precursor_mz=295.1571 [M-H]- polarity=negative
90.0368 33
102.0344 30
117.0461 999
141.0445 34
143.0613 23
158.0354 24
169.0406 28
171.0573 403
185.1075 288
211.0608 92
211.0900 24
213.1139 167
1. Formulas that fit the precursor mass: C17H20N4O (+2.2 ppm), C15H25N2O2P (-3.3 ppm), C17H28S2 (+3.8 ppm), C11H22F2N4O3 (-5.5 ppm), C10H17FN10 (+7.5 ppm); 20 CHNOPSFCl formulas within 10 ppm
2. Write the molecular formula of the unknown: C17H20N4O
3. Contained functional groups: amide; benzene ring
4. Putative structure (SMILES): C1CCn2c(nnc2-c2ccc(NC(=O)C3CCC3)cc2)C1
5. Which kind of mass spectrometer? Bruker timsTOF Pro 2
6. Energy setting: 60 eV
7. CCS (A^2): 185.1
